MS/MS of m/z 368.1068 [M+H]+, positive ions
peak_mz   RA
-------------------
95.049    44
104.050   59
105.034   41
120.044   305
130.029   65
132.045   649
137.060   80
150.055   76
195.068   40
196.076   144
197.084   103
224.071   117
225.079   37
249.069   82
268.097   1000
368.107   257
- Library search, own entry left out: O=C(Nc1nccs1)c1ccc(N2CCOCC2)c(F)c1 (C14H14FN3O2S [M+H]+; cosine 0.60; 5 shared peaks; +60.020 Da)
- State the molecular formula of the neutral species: C19H17N3O3S
- SMILES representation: COc1cccc(C=Nc2ccccc2C(=O)Nc2nccs2)c1OC
- MS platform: Orbitrap ID-X
- Collision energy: stepped or merged NCE 20/30/60
